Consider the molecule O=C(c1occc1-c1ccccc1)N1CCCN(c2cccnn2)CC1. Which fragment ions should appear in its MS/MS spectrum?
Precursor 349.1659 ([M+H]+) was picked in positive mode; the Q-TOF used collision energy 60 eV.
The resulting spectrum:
+++ [> 30 %]:
115.0551 [C9H7+], 171.0448 [C11H7O2+]
++ [5–30 %]:
143.0500 [C10H7O+]
+ [≤ 5 %]:
127.0550 [C10H7+], 89.0391, 134.0718 [C7H8N3+], 108.0564 [C5H6N3+], 120.0566 [C6H6N3+], 122.0719 [C6H8N3+]
